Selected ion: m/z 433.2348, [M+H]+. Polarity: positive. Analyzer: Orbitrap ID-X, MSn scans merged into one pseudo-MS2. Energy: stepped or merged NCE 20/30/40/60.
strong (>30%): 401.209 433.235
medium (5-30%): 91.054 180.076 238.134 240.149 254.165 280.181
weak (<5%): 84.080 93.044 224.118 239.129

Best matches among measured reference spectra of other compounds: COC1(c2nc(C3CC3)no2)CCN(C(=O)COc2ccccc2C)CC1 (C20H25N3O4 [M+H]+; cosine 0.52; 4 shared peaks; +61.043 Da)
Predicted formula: C24H28N6O2
Structural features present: ester, methoxy, benzene ring, piperazine
Give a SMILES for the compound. n1cc(C(=O)OC)ncc1N1CCN(c2nnc(Cc3ccccc3)c(C)c2C)CC1C
